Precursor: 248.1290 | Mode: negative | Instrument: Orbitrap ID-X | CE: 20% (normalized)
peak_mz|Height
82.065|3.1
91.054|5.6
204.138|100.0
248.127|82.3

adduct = [M-H]-
formula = C14H19NO3
groups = carboxylic acid, amide, benzene ring
smiles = Cc1cccc(C(=O)NC(CC(C)C)C(=O)O)c1
